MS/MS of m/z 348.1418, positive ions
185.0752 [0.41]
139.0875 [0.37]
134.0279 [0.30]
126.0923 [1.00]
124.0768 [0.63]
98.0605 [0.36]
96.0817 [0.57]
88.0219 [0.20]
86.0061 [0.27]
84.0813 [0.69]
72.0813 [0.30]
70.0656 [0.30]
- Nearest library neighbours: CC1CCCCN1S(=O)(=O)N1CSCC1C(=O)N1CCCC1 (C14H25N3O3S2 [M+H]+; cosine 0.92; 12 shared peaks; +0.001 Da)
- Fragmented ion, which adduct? [M+H]+
- So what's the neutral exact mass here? 347.1337
- From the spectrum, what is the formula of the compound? C14H25N3O3S2
- Major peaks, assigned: 126.0923 C7H12NO+, 124.0768 C7H10NO+, 84.0813 C5H10N+
- Predicted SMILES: O=C(C1CSCN1S(=O)(=O)N1CCCCCC1)N1CCCC1
- Compound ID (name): 1-{[4-(pyrrolidine-1-carbonyl)-1,3-thiazolidin-3-yl]sulfonyl}azepane
- Which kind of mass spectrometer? Bruker timsTOF Pro 2
- Which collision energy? 60 eV
- CCS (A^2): 174.4
